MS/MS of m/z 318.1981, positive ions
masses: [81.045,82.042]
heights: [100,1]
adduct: [M+H]+
formula: C18H24FN3O
precursor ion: C18H25FN3O+
fragments: 81.045 C4H5N2+
groups: tertiary amine, benzene ring, morpholine, pyrazole, aryl fluoride
smiles: CC(C)(C)n1cc(CN2CCOC(c3cccc(F)c3)C2)cn1
instrument: Bruker timsTOF Pro 2
collision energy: 60 eV
ccs: 183.8
